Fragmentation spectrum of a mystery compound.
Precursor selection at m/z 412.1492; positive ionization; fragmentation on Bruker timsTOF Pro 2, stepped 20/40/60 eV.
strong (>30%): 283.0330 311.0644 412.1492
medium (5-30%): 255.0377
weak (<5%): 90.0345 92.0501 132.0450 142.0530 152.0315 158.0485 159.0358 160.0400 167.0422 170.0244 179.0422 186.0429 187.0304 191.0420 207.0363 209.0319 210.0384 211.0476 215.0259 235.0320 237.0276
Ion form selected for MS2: [M+H]+
What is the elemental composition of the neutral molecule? C19H20F3N3O4
What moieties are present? ester, amide, benzene ring, pyrazole, trifluoromethyl
Annotation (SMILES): CCOC(=O)c1cnn(-c2ccc(C(=O)NCC3CCOC3)cc2)c1C(F)(F)F
